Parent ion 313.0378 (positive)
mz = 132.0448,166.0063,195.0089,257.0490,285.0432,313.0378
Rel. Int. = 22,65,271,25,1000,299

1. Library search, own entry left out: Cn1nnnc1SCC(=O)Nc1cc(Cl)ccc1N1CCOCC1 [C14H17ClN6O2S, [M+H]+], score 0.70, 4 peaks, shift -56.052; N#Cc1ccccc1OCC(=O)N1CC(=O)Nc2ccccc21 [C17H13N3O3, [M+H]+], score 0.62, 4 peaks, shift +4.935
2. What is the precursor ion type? [M+H-NH3]+
3. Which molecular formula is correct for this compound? C16H12ClN3O3
4. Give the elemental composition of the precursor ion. C16H10ClN2O3+
5. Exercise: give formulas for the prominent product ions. 285.0432 C15H10ClN2O2+; 166.0063 C8H5ClNO+
6. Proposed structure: N#Cc1ccccc1OCC(=O)Nc1cccc(Cl)c1C(N)=O
7. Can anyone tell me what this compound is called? 2-chloro-6-[2-(2-cyanophenoxy)acetamido]benzamide
8. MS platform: Bruker timsTOF Pro 2
9. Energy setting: 20 eV
10. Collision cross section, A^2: 163.5
